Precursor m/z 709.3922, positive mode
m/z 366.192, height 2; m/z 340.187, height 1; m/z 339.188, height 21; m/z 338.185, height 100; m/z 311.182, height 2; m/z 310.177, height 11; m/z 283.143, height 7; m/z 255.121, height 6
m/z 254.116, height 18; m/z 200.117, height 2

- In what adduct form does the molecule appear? [2M+Na]+
- State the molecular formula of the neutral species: C18H25N5O2
- Output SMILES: CCc1nnnn1CC(=O)N1CCCCCC1c1ccc(OC)cc1
- Instrument: Bruker timsTOF Pro 2
- Which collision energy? 60 eV
- Collision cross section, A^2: 268.1
